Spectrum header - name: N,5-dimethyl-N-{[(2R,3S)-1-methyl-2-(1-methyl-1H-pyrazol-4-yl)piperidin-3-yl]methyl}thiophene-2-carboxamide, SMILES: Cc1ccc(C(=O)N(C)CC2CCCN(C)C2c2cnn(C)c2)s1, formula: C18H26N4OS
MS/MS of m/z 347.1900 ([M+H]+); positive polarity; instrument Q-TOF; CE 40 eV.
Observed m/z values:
288.154[5%][C16H22N3S+] 192.150[13%][C11H18N3+] 161.108[9%][C10H13N2+] 149.108[8%][C9H13N2+] 135.092[52%][C8H11N2+] 125.006[100%][C6H5OS+] 110.097[8%][C7H12N+] 108.082[6%][C7H10N+] 96.081[2%][C6H10N+] 95.061[31%][C5H7N2+] 94.065[3%][C6H8N+]
